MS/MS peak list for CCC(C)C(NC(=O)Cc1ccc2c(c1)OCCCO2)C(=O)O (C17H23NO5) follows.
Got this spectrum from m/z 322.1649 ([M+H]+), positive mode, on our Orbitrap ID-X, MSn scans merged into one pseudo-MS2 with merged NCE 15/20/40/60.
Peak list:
[86.0963,1.000] C5H12N+; [132.1018,0.775] C6H14NO2+; [276.1592,0.608] C16H22NO3+; [163.0754,0.412] C10H11O2+; [135.0440,0.363] C8H7O2+; [322.1647,0.279] C17H24NO5+; [69.0697,0.160] C5H9+; [44.0494,0.141]; [77.0385,0.068] C6H5+; [304.1543,0.064] C17H22NO4+; [41.0386,0.061] C3H5+; [117.0697,0.053] C9H9+; [57.0572,0.043] C3H7N+; [123.0439,0.043] C7H7O2+; [107.0490,0.042] C7H7O+; [79.0540,0.040] C6H7+; [135.0803,0.039] C9H11O+; [51.0229,0.029] C4H3+; [56.0494,0.021] C3H6N+; [95.0490,0.021] C6H7O+.
